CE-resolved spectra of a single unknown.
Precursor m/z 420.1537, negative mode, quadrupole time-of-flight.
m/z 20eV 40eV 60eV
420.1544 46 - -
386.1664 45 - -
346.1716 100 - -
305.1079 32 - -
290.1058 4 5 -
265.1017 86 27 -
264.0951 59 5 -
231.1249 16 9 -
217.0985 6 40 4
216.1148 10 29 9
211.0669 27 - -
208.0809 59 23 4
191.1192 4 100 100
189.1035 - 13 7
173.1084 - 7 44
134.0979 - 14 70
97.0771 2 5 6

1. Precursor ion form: [M-H]-
2. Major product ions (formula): 265.1017 C13H17N2O2S-, 217.0985 C12H13N2O2-, 191.1192 C11H15N2O-, 189.1035 C11H13N2O-, 173.1084 C11H13N2-, 134.0979 C9H12N-
3. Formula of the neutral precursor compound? C19H27N5O2S2
4. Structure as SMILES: c1(C)cc(C)c(NC(=O)CNC(=O)CSc2nnc(NC(C)(C)C)s2)c(C)c1
